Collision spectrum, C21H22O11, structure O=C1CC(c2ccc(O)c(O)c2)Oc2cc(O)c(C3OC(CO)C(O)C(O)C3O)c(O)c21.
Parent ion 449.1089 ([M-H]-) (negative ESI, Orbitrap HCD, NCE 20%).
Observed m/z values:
**+++ (above 30% of base peak)** 329.0647
**++ (5-30%)** 193.0136, 359.0748, 449.1073
**+ (below 5%)** 223.0242
